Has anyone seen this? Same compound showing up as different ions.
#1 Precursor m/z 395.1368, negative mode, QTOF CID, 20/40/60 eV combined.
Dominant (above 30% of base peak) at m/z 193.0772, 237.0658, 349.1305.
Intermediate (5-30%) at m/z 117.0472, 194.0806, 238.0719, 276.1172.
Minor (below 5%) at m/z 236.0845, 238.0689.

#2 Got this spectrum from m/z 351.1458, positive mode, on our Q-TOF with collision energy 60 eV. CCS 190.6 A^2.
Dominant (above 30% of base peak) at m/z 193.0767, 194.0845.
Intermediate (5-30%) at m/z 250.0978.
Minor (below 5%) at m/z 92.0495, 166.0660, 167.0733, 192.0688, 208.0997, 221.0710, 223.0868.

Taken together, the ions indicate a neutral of 350.1386 from 395.1368 as [M+HCOO]-, 350.1385 from 351.1458 as [M+H]+.
formula	C19H18N4O3
fragments	from the [M+HCOO]- precursor, 349.1305 C19H17N4O3-, 236.0845 C14H10N3O-, 193.0772 C13H9N2-, 117.0472 C7H5N2-
name	4-[4-(1H-1,3-benzodiazol-1-yl)benzoyl]morpholine-3-carboxamide
smiles	NC(=O)C1COCCN1C(=O)c1ccc(-n2cnc3ccccc32)cc1
